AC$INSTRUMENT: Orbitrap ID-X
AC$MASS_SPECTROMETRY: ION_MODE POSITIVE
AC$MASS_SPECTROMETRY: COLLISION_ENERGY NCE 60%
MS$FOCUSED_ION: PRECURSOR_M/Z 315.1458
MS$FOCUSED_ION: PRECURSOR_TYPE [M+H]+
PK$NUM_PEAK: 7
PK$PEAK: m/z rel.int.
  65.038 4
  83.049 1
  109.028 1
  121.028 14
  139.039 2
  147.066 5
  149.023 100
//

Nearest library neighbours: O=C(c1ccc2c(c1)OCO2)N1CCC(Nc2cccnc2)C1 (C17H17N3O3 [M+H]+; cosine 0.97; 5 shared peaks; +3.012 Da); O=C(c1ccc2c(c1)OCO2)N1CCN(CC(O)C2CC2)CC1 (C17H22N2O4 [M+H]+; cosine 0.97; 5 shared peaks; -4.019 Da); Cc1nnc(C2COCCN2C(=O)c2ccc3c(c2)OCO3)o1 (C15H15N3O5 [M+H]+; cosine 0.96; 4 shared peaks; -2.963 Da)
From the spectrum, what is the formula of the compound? C16H18N4O3
Best-matching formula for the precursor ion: C16H19N4O3+
Can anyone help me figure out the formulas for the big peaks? 149.023 C8H5O3+, 147.066 C7H7N4+, 121.028 C7H5O2+, 65.038 C5H5+
Does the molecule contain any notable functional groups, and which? amide, benzene ring
Predicted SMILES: CC(C)c1nnc2n1CCN(C(=O)c1ccc3c(c1)OCO3)C2
What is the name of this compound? 7-(2H-1,3-BENZODIOXOLE-5-CARBONYL)-3-(PROPAN-2-YL)-5H,6H,7H,8H-[1,2,4]TRIAZOLO[4,3-A]PYRAZINE
